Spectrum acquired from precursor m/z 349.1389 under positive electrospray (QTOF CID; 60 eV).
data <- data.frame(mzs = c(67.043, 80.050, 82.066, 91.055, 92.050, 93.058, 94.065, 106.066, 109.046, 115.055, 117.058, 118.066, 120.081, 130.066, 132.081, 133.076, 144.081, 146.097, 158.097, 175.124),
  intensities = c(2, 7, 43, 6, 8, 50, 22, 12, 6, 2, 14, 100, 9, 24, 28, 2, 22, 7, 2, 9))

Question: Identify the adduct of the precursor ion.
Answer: [M+H]+
Question: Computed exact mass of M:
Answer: 348.1308
Question: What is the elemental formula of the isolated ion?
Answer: C18H22FN2O2S+
Question: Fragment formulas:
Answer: 132.081 C9H10N+; 130.066 C9H8N+; 118.066 C8H8N+; 94.065 C6H8N+; 82.066 C5H8N+
Question: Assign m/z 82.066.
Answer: C5H8N+
Question: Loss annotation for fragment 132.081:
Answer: C9H12FNO2S
Question: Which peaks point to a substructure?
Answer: 109.046 = fluorobenzyl
Question: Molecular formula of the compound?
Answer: C18H21FN2O2S
Question: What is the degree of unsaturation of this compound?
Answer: 9
Question: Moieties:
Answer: sulfonamide, benzene ring, pyridine, piperidine, aryl fluoride
Question: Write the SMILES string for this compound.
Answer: Cc1cccc(S(=O)(=O)N2CCC(Cc3cccnc3)CC2)c1F
